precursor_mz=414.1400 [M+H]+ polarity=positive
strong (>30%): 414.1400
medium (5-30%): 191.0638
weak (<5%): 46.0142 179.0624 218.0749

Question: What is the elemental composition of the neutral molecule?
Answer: C22H24ClN3OS
Question: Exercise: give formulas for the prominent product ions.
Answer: 218.0749 C11H12N3S+; 191.0638 C10H11N2S+
Question: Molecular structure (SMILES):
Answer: Cn1cc(-c2cccs2)nc1CCNC(=O)C1(c2ccc(Cl)cc2)CCCC1
Question: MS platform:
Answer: Orbitrap ID-X
Question: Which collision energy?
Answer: NCE 20%
